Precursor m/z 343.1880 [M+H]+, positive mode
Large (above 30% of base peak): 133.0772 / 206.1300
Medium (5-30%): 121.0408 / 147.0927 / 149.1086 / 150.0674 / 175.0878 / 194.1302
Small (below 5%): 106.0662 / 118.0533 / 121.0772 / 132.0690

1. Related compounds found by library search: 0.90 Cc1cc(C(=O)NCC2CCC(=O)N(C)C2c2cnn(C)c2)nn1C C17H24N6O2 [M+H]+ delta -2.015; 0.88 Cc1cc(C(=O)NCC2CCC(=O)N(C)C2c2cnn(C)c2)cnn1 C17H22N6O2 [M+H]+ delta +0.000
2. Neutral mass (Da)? 342.1804
3. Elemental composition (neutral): C17H22N6O2
4. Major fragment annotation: 206.1300 C11H16N3O+; 194.1302 C10H16N3O+; 175.0878 C10H11N2O+; 150.0674 C7H8N3O+; 149.1086 C9H13N2+; 147.0927 C9H11N2+; 133.0772 C8H9N2+; 121.0408 C6H5N2O+
5. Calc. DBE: 10
6. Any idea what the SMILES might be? Cc1ccc(C(=O)NCC2CCC(=O)N(C)C2c2cnn(C)c2)nn1
7. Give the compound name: 6-methyl-N-{[(2S,3R)-1-methyl-2-(1-methyl-1H-pyrazol-4-yl)-6-oxopiperidin-3-yl]methyl}pyridazine-3-carboxamide
8. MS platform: Bruker timsTOF Pro 2
9. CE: 20/40/60 eV combined
10. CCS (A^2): 181.9
